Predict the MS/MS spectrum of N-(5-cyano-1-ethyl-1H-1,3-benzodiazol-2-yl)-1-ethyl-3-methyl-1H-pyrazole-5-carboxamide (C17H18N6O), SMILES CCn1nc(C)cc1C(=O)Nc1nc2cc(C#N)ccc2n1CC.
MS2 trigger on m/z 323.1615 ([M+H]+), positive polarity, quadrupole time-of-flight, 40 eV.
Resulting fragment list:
Product m/z,rel_int,assignment
83.061,73,C4H7N2+
109.040,46,C5H5N2O+
111.092,100,C6H11N2+
119.061,2,C7H7N2+
137.072,13,C7H9N2O+
185.046,46,C9H5N4O+
187.099,9,C10H11N4+
213.078,55,C11H9N4O+
295.131,2,C15H15N6O+
